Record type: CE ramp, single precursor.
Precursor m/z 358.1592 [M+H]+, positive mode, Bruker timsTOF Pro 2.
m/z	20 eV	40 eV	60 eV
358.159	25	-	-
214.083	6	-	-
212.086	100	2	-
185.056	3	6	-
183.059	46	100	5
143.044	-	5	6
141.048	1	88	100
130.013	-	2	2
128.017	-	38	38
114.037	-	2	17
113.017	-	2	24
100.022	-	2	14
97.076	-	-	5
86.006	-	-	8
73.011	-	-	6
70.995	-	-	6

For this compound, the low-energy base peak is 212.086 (C9H14N3OS+) and the high-energy base peak is 141.048 (C6H9N2S+).
{"fragments": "212.086 C9H14N3OS+, 183.059 C8H11N2OS+, 141.048 C6H9N2S+, 113.017 C4H5N2S+, 100.022 C4H6NS+", "formula": "C19H23N3O2S", "smiles": "CCN(C(C)=O)c1nc(CN2CC=C(c3ccc(O)cc3)CC2)cs1"}
